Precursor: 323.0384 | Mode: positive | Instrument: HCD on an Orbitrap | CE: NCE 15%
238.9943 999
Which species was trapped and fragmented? [M+H]+. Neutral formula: C11H10N6O2S2. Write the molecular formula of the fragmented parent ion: C11H11N6O2S2+. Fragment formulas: 238.9943 C9H7N2O2S2+. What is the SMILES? Cn1c(SCC(=O)Nc2ncn[nH]2)nc2ccsc2c1=O.
